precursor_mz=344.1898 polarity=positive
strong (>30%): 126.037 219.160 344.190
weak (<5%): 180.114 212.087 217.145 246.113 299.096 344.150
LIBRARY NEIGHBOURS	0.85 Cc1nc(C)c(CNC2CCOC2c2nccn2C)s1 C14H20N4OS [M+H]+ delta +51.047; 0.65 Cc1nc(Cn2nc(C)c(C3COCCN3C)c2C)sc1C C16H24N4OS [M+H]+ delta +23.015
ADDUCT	[M+H]+
CANDIDATE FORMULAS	C16H27FN3O2P (+0.1 ppm), C18H25N5S (-1.6 ppm), C13H28F2N3O3P (-3.2 ppm), C12H30ClN5O2S (+4.8 ppm), C15H26FN5OS (-4.9 ppm); 18 CHNOPSFCl formulas within 5 ppm
FORMULA	C18H25N5S
FRAGMENTS	219.160 C12H19N4+; 126.037 C6H8NS+
SMILES	Cc1nc(C)c(CN2CCN(c3ncnc4c3CCCC4)CC2)s1
INSTRUMENT	Orbitrap ID-X
COLLISION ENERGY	NCE 20%
